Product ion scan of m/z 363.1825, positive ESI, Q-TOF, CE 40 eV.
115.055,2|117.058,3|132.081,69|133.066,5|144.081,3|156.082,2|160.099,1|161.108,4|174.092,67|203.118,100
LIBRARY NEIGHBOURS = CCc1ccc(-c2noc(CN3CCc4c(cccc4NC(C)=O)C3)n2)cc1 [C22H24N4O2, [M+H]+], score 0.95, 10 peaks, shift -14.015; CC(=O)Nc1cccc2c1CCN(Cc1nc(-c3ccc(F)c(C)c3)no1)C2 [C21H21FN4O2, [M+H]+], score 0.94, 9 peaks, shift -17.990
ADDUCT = [M+H]+
CANDIDATE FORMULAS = C14H22N10S (+0.7 ppm), C10H27FN6O5S (+1.3 ppm), C21H22N4O2 (+2.6 ppm), C11H20F2N10O2 (+3.7 ppm); 65 CHNOPSFCl formulas within 10 ppm
FORMULA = C21H22N4O2
FRAGMENTS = 203.118 C12H15N2O+, 174.092 C11H12NO+, 161.108 C10H13N2+, 144.081 C10H10N+, 133.066 C9H9O+, 132.081 C9H10N+
SMILES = c1(NC(C)=O)cccc2c1CCN(Cc1nc(-c3cccc(C)c3)no1)C2
